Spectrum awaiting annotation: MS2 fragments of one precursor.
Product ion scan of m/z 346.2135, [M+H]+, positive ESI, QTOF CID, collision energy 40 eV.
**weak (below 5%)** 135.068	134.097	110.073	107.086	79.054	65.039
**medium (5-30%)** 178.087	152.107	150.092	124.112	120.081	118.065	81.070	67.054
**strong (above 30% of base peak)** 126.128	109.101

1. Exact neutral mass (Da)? 345.2052
2. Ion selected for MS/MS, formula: C19H28N3O3+
3. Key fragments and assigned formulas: 178.087 C10H12NO2+; 152.107 C9H14NO+; 150.092 C9H12NO+; 126.128 C8H16N+; 120.081 C8H10N+; 109.101 C8H13+; 81.070 C6H9+; 67.054 C5H7+
4. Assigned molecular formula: C19H27N3O3
5. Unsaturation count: 8
6. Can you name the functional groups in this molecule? amide; methoxy; urea; benzene ring; piperidine
7. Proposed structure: COCC(=O)Nc1cccc(CNC(=O)N2CCCC3CCCC32)c1
